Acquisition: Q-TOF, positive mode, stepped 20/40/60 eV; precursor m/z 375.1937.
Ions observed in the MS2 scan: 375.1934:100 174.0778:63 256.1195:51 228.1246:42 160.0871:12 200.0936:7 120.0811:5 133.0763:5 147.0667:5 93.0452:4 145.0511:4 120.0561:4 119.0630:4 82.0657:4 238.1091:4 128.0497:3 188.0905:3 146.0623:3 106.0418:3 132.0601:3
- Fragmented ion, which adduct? [M+H]+
- Assign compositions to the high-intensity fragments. 256.1195 C13H14N5O+, 228.1246 C12H14N5+, 200.0936 C10H10N5+, 174.0778 C8H8N5+, 160.0871 C9H10N3+, 147.0667 C7H7N4+, 133.0763 C8H9N2+, 120.0811 C8H10N+
- Which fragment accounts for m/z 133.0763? C8H9N2+
- Best-fit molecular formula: C21H22N6O
- Annotation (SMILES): O=C(C1CCN(c2cncc(-n3cccn3)n2)CC1)N1CCc2ccccc21
